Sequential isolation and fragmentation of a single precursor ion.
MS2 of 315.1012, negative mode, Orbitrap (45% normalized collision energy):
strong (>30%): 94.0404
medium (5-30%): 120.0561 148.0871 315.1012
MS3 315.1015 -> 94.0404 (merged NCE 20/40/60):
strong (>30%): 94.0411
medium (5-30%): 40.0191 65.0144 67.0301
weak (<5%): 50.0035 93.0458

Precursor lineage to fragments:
C16H16ClN4O- -(C12H12ClNO)-> C4H4N3-
1. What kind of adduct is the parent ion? [M-H]-
2. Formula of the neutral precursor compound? C16H17ClN4O
3. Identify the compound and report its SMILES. O=C(c1ccccc1Cl)N1CCC(Nc2ccncn2)CC1
